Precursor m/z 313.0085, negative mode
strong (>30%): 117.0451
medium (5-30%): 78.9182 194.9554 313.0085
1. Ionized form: [M-H]-
2. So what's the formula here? C14H11BrN4
3. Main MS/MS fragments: 78.9182 Br-
4. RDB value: 11
5. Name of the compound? 4-(4-bromophenyl)-1-phenyl-1H-1,2,3-triazol-5-amine
6. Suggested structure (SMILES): Nc1c(-c2ccc(Br)cc2)nnn1-c1ccccc1
7. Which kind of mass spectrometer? Orbitrap ID-X
8. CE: NCE 30%
